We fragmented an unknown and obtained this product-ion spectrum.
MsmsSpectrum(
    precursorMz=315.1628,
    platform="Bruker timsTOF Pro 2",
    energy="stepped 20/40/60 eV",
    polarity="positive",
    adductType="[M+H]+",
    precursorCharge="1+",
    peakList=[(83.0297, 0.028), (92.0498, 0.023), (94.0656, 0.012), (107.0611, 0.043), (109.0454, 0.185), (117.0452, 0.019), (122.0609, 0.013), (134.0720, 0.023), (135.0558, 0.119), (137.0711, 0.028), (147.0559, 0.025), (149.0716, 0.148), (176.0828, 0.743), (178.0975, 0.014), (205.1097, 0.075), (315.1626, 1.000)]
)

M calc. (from [M+H]+): 315.1628 - 1.0073 = 314.1555 Da
At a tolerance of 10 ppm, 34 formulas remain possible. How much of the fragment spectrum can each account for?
C14H20F2N4O2 +0.3 ppm, 99%
C17H19FN4O +3.9 ppm, 99%
C14H23FN4OS -6.8 ppm, 99%
C12H22N6O2S +9.6 ppm, 86%
Tie-break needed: C17H19FN4O = C14H20F2N4O2 on fragment coverage. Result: C17H19FN4O (+3.9 ppm, RDBE 10).
Major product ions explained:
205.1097 C10H13N4O+, loss of C7H7F
176.0828 C9H10N3O+, loss of C8H10FN
149.0716 C8H9N2O+, loss of C9H11FN2
109.0454 C7H6F+, loss of C10H14N4O; fluorobenzyl
The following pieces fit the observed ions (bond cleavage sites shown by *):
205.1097 *N(C)Cc1nc(N)c2c(C)c(C)oc2n1
176.0828 *Cc1nc(N)c2c(C)c(C)oc2n1
149.0716 *c1nc(*)c2c(C)c(C)oc2n1
109.0454 *Cc1cccc(F)c1
Output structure Cc1oc2nc(CN(C)Cc3cccc(F)c3)nc(N)c2c1C, formula C17H19FN4O.
